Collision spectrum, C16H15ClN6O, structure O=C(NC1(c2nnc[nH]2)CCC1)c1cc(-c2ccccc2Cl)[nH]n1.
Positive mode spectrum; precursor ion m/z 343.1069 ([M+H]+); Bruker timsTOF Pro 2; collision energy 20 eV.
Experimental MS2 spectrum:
m/z = 122.072 205.017 222.044 274.075 296.070 326.080 343.108
intensity = 100 20 22 7 3 2 35
